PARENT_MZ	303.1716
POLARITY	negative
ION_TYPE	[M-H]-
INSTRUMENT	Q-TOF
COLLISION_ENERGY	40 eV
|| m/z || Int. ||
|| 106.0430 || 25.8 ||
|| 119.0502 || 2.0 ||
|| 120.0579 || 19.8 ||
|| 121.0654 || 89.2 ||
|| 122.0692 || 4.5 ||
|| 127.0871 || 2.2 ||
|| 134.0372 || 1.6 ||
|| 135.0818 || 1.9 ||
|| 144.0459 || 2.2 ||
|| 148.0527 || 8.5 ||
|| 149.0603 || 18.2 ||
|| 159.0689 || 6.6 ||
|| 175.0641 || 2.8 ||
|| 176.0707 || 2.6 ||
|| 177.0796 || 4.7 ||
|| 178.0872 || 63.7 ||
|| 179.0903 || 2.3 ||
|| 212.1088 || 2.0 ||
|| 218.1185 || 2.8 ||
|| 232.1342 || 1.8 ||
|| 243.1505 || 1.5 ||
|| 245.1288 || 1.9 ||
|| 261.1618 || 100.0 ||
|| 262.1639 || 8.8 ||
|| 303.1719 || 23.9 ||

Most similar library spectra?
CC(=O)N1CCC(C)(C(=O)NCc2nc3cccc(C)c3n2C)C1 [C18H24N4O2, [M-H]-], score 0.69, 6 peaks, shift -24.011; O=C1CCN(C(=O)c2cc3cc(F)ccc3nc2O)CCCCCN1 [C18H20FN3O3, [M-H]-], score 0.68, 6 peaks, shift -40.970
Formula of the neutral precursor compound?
C17H24N2O3
Molecular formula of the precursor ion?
C17H23N2O3-
Characteristic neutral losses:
C2H2O (ketene) to 261.1618
In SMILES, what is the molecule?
CCc1ccc(C(=O)N(C)CC2CCN(C(C)=O)C2)c(O)c1
